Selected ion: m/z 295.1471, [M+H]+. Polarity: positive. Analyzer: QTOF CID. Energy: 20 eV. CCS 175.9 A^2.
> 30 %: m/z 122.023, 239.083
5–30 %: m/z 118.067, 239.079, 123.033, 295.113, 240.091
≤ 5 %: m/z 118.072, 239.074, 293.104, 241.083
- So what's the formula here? C15H22N2O2S
- Groups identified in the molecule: amide; thioether; pyridine
- Best-matching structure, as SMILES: CC(C)(C)Oc1ccc(C(=O)N2CCCSCC2)cn1
- Annotated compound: 4-[6-(tert-butoxy)pyridine-3-carbonyl]-1,4-thiazepane
